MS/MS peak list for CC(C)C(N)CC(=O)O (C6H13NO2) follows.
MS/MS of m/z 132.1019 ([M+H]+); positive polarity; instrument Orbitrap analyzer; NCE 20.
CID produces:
55.0541 4 "C4H7+", 69.0696 21 "C5H9+", 72.0805 100 "C4H10N+", 73.0646 7 "C4H9O+", 97.0646 6 "C6H9O+",
115.0752 3 "C6H11O2+", 132.1018 9 "C6H14NO2+"
